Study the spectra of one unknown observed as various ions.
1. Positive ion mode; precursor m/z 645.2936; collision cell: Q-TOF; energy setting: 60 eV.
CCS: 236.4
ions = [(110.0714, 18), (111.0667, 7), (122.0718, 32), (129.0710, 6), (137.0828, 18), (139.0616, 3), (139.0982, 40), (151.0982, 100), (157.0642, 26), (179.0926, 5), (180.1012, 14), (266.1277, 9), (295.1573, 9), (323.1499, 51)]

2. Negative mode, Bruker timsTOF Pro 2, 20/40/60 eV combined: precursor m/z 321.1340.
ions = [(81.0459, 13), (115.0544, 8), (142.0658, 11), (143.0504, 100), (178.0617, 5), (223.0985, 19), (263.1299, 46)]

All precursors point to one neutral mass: 322.1432 from 645.2936 as [2M+H]+; 322.1413 from 321.1340 as [M-H]-.
- What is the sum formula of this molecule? C18H18N4O2
- Give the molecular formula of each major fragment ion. from the [2M+H]+ precursor, 323.1499 C18H19N4O2+, 157.0642 C11H9O+, 151.0982 C7H11N4+, 139.0982 C6H11N4+, 122.0718 C6H8N3+
- Propose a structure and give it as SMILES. O=C(COc1ccc2ccccc2c1)NCc1nncn1C1CC1
- Assigned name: N-[(4-cyclopropyl-4H-1,2,4-triazol-3-yl)methyl]-2-(naphthalen-2-yloxy)acetamide
